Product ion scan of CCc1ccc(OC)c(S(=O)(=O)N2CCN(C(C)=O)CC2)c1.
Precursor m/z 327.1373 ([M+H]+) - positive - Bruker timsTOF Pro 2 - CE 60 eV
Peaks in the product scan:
# Ion m/z, Height
65.0392, 2
68.0500, 9
77.0389, 100
79.0546, 86
83.0607, 2
85.0762, 54
91.0550, 34
95.0498, 9
103.0551, 55
105.0343, 16
105.0705, 38
107.0500, 5
107.0858, 2
108.0580, 3
120.0572, 3
121.0652, 2
Collision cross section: 175.7
